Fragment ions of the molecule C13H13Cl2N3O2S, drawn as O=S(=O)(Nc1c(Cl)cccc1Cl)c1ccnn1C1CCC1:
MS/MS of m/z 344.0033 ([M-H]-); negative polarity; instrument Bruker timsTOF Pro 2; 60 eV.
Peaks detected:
# high
158.9655 159.9727
# mid
65.0156 66.0352 93.0464 109.0409 123.9957 315.9777
